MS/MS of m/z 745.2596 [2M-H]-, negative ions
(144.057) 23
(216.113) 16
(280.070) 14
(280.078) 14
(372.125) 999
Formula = C16H19N7O2S
Smiles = c1cnccc1Cn1cnc(NS(=O)(=O)c2cn3c(n2)CCCC3C)n1
Instrument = Bruker timsTOF Pro 2
Collision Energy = 40 eV
Ccs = 270.2
